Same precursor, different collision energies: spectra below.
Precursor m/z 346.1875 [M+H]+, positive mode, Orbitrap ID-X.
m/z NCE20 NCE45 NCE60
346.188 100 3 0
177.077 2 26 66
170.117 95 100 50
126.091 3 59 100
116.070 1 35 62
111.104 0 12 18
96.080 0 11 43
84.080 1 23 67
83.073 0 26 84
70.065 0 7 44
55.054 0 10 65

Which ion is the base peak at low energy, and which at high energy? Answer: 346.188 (C17H24N5O3+) and 126.091 (C7H12NO+), respectively.
1. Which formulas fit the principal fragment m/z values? 177.077 C8H9N4O+, 170.117 C9H16NO2+, 126.091 C7H12NO+, 116.070 C5H10NO2+, 111.104 C7H13N+, 96.080 C6H10N+, 84.080 C5H10N+, 83.073 C5H9N+
2. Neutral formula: C17H23N5O3
3. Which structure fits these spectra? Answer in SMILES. Cn1cc(-c2cnc(OC3CCN(C4COCC4O)CC3)nc2)cn1
4. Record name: 4-(4-{[5-(1-methyl-1H-pyrazol-4-yl)pyrimidin-2-yl]oxy}piperidin-1-yl)oxolan-3-ol
